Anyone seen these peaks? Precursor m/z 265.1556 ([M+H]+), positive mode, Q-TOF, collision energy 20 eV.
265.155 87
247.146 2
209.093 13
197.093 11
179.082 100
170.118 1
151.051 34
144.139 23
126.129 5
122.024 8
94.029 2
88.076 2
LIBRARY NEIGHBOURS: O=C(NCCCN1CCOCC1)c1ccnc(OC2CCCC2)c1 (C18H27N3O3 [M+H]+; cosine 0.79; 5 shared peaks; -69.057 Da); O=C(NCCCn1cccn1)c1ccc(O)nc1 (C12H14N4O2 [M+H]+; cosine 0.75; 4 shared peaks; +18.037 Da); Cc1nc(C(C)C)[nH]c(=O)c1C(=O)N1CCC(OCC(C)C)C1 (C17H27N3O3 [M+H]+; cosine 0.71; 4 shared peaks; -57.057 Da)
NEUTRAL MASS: 264.1474
CANDIDATE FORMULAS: C7H20N8OS (+0.9 ppm), C12H25O4P (-2.7 ppm), C14H20N2O3 (+3.5 ppm), C7H17FN8O2 (+9.4 ppm); 12 CHNOPSFCl formulas within 10 ppm
FORMULA: C14H20N2O3
FRAGMENTS: 179.082 C9H11N2O2+, 151.051 C7H7N2O2+, 144.139 C8H18NO+
SMILES: CC(C)C1CN(C(=O)c2ncccc2O)CCCO1
NAME: 2-[2-(propan-2-yl)-1,4-oxazepane-4-carbonyl]pyridin-3-ol
